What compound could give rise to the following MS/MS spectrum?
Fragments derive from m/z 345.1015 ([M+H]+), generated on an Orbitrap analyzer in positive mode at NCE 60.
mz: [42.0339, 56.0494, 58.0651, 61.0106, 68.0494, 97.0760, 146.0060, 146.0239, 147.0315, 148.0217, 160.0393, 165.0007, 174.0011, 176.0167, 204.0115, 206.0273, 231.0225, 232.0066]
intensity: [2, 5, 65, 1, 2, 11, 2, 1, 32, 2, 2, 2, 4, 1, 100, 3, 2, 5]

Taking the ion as [M+H]+, the neutral mass is 345.1015 - 1.0073 = 344.0942 Da.
Formula: C16H16N4O3S, -0.3 ppm, RDBE 11 (one of 45 candidates at 5 ppm).
Going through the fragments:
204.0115 C10H6NO2S+, loss of C6H11N3O
174.0011 C9H4NOS+, loss of C7H13N3O2
58.0651 C3H8N+, loss of C13H9N3O3S
56.0494 C3H6N+, loss of C13H11N3O3S
Structural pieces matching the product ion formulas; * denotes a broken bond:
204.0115 *c1cnc(-c2ccc3c(c2)OCO3)s1
58.0651 *C(C)NC
56.0494 *C(C)NC
Annotation: CNC(C)Cc1noc(-c2cnc(-c3ccc4c(c3)OCO4)s2)n1, C16H16N4O3S
Stereo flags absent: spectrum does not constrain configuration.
